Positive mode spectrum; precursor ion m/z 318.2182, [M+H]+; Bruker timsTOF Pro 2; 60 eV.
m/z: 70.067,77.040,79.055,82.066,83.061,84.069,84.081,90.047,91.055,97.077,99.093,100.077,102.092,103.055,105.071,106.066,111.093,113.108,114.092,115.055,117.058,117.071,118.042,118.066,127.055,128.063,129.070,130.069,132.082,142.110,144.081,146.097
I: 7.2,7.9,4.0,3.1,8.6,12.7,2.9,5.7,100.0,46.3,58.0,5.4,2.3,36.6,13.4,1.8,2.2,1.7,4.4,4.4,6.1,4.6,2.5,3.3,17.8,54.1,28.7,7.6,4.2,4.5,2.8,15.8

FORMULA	C18H27N3O2
SMILES	COCCN1CCN(C(C(=O)NC2CC2)c2ccccc2)CC1
NAME	N-cyclopropyl-2-[4-(2-methoxyethyl)piperazin-1-yl]-2-phenylacetamide
